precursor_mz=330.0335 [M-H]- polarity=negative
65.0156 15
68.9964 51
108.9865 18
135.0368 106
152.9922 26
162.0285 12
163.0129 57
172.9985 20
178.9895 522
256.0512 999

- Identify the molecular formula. C13H9F4N3OS
- Formula, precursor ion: C13H8F4N3OS-
- Resolved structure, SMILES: O=C(CSc1nccc(C(F)(F)F)n1)Nc1cccc(F)c1
- Compound: N-(3-fluorophenyl)-2-{[4-(trifluoromethyl)pyrimidin-2-yl]sulfanyl}acetamide
- Which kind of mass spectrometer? Bruker timsTOF Pro 2
- CE: 40 eV
- CCS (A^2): 171.8
